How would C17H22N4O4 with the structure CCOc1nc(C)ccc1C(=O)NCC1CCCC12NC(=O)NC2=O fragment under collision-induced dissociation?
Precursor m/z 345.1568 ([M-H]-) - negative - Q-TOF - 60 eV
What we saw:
strong (>30%): 165.066 151.051 133.041 108.046
medium (5-30%): 226.099 182.093 110.061 106.030
